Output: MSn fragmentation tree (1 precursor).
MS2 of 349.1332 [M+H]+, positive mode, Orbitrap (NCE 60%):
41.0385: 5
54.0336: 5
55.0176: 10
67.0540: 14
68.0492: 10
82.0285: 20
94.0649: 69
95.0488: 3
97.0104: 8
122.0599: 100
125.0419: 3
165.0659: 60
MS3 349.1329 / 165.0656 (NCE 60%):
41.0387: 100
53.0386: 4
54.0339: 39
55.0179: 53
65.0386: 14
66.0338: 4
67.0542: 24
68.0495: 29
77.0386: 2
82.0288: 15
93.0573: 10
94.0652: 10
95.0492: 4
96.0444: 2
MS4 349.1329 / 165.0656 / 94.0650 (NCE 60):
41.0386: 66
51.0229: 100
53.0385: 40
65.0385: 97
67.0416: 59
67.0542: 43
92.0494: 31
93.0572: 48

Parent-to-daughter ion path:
C16H21N4O3S+, minus C8H12N2OS gives C8H9N2O2+
formula	C16H20N4O3S
smiles	CC(Cc1ccsc1)NC(=O)NCc1cn(C2CC2)c(=O)[nH]c1=O
